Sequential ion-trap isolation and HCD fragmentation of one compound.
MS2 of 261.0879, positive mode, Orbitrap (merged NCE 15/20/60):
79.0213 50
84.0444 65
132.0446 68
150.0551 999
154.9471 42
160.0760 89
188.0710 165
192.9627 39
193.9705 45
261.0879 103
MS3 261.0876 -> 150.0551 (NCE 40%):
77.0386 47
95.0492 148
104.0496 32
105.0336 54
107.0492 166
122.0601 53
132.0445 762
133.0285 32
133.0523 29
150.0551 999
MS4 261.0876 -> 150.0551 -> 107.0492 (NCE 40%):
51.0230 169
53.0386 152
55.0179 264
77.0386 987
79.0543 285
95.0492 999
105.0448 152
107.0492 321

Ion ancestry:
C13H13N2O4+ -(C5H5NO2)-> C8H8NO2+ -(CHNO)-> C7H7O+
{"adduct": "[M+H]+", "formula": "C13H12N2O4", "smiles": "O=C1CCC(N2Cc3cc(O)ccc3C2=O)C(=O)N1"}
